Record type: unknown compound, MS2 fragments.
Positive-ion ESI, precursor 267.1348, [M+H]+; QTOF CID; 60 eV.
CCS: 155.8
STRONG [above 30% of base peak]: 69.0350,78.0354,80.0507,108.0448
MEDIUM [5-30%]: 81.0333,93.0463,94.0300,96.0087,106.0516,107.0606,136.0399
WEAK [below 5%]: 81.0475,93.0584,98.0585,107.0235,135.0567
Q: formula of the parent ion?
C13H19N2O4+
Candidate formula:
C13H18N2O4
Which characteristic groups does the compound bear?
amide; methoxy; morpholine
Annotation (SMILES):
COCC1CN(C(=O)c2ncoc2C2CC2)CCO1
